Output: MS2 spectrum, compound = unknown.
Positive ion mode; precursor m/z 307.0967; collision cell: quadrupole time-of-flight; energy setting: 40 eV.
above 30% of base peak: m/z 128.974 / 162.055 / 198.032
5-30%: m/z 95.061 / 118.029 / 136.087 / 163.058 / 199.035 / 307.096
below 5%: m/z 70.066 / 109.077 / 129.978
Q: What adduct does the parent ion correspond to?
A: [M+H]+
Q: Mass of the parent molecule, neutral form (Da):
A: 306.0884
Q: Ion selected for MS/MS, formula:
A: C14H16ClN4O2+
Q: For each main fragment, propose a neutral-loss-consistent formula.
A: 198.032 C9H9ClNO2+; 162.055 C9H8NO2+; 128.974 C5H2ClO2+
Q: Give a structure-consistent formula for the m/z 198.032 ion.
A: C9H9ClNO2+
Q: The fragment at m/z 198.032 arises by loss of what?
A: C5H7N3
Q: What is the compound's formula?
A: C14H15ClN4O2
Q: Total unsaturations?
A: 9
Q: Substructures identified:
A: amide; aniline nitrogen; piperazine; furan; pyrimidine; aryl chloride
Q: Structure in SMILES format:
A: Cc1nccc(N2CCN(C(=O)c3ccoc3Cl)CC2)n1
